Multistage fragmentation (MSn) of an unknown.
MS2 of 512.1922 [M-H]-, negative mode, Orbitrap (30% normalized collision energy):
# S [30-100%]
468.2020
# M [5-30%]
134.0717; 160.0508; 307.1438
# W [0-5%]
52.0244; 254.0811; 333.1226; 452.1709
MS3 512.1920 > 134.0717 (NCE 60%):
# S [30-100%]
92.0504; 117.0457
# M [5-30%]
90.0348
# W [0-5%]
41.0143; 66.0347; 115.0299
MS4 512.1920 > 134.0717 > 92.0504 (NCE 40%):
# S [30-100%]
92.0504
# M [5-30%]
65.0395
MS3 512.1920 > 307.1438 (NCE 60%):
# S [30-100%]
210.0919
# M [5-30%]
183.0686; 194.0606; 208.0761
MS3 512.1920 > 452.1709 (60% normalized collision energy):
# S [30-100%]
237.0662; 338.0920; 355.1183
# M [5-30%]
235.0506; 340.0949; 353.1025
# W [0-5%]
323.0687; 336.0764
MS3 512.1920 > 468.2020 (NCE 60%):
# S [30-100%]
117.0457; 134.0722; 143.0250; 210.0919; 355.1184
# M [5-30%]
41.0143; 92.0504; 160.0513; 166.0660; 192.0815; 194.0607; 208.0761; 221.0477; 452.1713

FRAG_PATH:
C28H26N5O5- -(C21H18N2O5)-> C7H8N3- -(CH2N2)-> C6H6N-
C28H26N5O5- -(C9H7N3O3)-> C19H19N2O2-
C28H26N5O5- -(C2H4O2)-> C26H22N5O3-
C28H26N5O5- -(CO2)-> C27H26N5O3-
1. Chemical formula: C28H27N5O5
2. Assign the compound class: Benzene and substituted derivatives / Anilides
3. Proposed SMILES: C=Cc1cc(C(=O)Nc2ccc(C(=N)N)cc2)c(-c2ccc(C(=O)NCC3CC3)nc2C(=O)O)cc1OC
4. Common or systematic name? Avoralstat
